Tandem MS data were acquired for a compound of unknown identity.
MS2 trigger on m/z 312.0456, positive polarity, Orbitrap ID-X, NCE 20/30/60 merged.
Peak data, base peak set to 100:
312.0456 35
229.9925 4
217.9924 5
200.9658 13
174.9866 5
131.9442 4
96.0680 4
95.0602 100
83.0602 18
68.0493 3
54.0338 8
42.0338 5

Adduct [M+H]+ -> M = 312.0456 - 1.0073 = 311.0383 Da
Allowing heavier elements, C11H14BrN5O fits at +0.5 ppm (RDBE 7).
Explained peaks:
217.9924 C6H9BrN3O+, loss of C5H6N2
200.9658 C6H6BrN2O+, loss of C5H9N3
174.9866 C5H8BrN2+, loss of C6H7N3O
96.0680 C5H8N2+, loss of C6H7BrN3O
95.0602 C5H7N2+, loss of C6H8BrN3O
83.0602 C4H7N2+, loss of C7H8BrN3O
42.0338 C2H4N+, loss of C9H11BrN4O
Hence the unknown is Cc1nn(C)c(C(=O)NCc2cnn(C)c2)c1Br, corresponding to C11H14BrN5O.
